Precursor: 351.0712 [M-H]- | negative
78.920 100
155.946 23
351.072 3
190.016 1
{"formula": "C16H21BrN2O2", "fragments": "155.946 C5H3BrN-, 78.920 Br-", "smiles": "c1(Br)cncc(C(=O)NCC2CCC3(CCCCC3)O2)c1", "name": "5-bromo-N-({1-oxaspiro[4.5]decan-2-yl}methyl)pyridine-3-carboxamide", "instrument": "Bruker timsTOF Pro 2", "collision_energy": "40 eV", "ccs": "181.8"}
